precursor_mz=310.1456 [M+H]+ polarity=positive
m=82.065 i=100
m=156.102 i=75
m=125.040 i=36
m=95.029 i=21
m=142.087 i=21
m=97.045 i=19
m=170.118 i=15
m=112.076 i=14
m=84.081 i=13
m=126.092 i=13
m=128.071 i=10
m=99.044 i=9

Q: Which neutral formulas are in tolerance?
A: C13H21F2NO5 (-1.5 ppm), C16H20FNO4 (+2.2 ppm), C9H23N7OS2 (-7.2 ppm); 29 CHNOPSFCl formulas within 10 ppm
Q: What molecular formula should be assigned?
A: C16H20FNO4
Q: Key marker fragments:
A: 84.081 = tetrahydropyridinium (piperidine type)
Q: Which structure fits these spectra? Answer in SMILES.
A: CCOC(=O)C1CCN(C(=O)COc2ccc(F)cc2)CC1
Q: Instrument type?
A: Bruker timsTOF Pro 2
Q: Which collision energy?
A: 40 eV
Q: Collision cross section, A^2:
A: 175.3
